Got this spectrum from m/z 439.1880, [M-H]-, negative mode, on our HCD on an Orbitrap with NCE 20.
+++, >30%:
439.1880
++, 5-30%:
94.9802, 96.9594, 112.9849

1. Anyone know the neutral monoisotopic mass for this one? 440.1961
2. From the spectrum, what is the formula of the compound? C25H24N6O2
